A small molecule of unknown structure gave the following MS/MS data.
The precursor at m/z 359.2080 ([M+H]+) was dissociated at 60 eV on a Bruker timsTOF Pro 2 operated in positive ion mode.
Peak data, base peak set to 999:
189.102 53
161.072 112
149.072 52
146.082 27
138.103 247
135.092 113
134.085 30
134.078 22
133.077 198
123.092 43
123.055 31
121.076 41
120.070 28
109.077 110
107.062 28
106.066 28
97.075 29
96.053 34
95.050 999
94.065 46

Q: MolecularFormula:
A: C19H26N4O3
Q: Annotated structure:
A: CCN(Cc1occc1C)C(=O)C1CC(=O)N(C)C1c1cnn(C)c1C
